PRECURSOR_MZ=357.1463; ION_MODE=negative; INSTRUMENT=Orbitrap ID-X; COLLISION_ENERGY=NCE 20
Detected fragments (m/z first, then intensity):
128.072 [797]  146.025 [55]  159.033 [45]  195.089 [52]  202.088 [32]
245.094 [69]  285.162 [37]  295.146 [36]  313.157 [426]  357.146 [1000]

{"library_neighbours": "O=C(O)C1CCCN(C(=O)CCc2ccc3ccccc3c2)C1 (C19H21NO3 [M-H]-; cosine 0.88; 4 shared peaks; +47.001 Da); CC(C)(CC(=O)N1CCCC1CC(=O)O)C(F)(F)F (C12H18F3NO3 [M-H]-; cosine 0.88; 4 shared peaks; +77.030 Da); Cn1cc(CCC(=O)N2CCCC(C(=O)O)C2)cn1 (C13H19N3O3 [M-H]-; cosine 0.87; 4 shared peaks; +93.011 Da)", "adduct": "[M-H]-", "candidate_formulas": "C20H26N2S2 (-0.5 ppm), C10H24FN6O5P (+1.7 ppm), C19H22N2O5 (+2.0 ppm), C9H20F6N6O2 (-4.5 ppm); 36 CHNOPSFCl formulas within 5 ppm", "formula": "C19H22N2O5", "fragments": "313.157 C18H21N2O3-; 245.094 C13H13N2O3-; 159.033 C9H5NO2-; 146.025 C8H4NO2-; 128.072 C6H10NO2-", "groups": "carboxylic acid, amide, imide, benzene ring, pyrrolidine", "smiles": "CC(C)C(C(=O)N1CCC(C)(C(=O)O)C1)N1C(=O)c2ccccc2C1=O"}
